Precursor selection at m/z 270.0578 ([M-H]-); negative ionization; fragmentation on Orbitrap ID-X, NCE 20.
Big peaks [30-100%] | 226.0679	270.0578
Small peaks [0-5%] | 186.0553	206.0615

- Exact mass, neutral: 271.0656
- Precursor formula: C12H10F2NO4-
- Which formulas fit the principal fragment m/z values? 226.0679 C11H10F2NO2-
- What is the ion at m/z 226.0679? C11H10F2NO2-
- Losses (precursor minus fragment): CO2 (carbon dioxide) to 226.0679
- Formula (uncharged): C12H11F2NO4
- What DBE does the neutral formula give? 7
- Functional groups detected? carboxylic acid; amide; phenol; benzene ring
- Translate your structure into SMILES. C1C(C(=O)Nc2ccc(O)c(C(=O)O)c2)CC1(F)F
- Putative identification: 5-(3,3-difluorocyclobutaneamido)-2-hydroxybenzoic acid
